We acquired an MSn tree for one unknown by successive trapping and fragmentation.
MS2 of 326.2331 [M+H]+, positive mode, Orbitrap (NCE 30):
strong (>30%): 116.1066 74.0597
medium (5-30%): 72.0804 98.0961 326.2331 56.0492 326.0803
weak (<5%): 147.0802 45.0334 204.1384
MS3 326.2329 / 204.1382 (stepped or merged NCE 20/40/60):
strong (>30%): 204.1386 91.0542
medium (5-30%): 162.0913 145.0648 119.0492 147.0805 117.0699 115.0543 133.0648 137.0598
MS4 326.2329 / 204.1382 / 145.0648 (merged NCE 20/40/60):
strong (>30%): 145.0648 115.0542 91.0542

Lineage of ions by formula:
C18H32NO4+, minus C5H14O3 gives C13H18NO+, minus C3H9N gives C10H9O+
What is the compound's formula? C18H31NO4. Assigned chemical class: Benzylethers. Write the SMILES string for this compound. CC(C)NCC(O)COc1ccc(COCCOC(C)C)cc1. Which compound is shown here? Bisoprolol.
